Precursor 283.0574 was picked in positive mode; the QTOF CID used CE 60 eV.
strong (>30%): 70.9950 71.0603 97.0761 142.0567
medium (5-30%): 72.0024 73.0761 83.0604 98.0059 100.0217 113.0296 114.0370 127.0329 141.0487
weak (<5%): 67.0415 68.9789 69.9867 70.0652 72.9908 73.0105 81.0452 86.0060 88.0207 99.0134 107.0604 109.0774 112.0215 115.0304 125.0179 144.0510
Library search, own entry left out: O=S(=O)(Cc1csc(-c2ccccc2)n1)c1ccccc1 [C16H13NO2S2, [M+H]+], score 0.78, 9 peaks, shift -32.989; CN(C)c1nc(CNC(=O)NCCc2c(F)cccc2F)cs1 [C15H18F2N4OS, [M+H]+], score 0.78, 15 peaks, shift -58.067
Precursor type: [M+H]+
Neutral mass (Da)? 282.0497
Formula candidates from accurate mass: C12H14N2O2S2 (+1.6 ppm), C7H14F3O6P (+7.5 ppm), C14H12F2O2S (-8.8 ppm); 55 CHNOPSFCl formulas within 10 ppm
Assigned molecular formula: C12H14N2O2S2
Assigned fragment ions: 142.0567 C6H10N2S+; 141.0487 C6H9N2S+; 127.0329 C5H7N2S+
List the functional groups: sulfone; benzene ring; thiazole
Proposed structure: CN(C)c1nc(CS(=O)(=O)c2ccccc2)cs1
